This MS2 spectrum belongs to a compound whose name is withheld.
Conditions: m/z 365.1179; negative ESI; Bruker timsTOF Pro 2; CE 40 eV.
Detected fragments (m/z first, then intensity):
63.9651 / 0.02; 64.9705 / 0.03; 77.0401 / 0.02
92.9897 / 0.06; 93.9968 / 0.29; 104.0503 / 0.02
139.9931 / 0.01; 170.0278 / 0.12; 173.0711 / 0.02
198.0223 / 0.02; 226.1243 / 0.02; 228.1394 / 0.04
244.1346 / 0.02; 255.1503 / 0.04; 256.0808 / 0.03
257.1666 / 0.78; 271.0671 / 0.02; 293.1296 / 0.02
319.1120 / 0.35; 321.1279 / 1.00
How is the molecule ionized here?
[M-H]-
Which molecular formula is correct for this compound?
C17H22N2O5S
Resolved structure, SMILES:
CNS(=O)(=O)c1cccc(C(=O)N2C(C(=O)O)CC3CCCCC32)c1
Q: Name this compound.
1-[3-(methylsulfamoyl)benzoyl]-octahydro-1H-indole-2-carboxylic acid
